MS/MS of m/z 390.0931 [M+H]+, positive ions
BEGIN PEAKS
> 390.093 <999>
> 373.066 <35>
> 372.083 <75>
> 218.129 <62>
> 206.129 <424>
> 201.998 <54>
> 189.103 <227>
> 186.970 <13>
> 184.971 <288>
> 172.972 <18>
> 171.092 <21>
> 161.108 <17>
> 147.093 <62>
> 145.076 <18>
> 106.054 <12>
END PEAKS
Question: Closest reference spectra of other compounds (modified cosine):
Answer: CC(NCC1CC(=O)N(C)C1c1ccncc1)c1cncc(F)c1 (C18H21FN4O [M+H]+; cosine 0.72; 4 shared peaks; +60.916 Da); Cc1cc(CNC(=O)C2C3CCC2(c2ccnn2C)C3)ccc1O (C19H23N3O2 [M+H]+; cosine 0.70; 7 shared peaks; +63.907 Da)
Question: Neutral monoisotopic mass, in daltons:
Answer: 389.0851
Question: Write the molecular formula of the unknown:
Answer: C17H20BrN5O
Question: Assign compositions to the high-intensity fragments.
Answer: 372.083 C17H19BrN5+, 206.129 C11H16N3O+, 189.103 C11H13N2O+, 184.971 C6H6BrN2+, 147.093 C9H11N2+
Question: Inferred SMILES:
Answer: Cn1nccc1C12CCC(C1)C2C(=O)NCc1cc(Br)cnc1N
Question: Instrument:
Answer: Bruker timsTOF Pro 2
Question: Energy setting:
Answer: 20 eV
Question: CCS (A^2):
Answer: 186.2
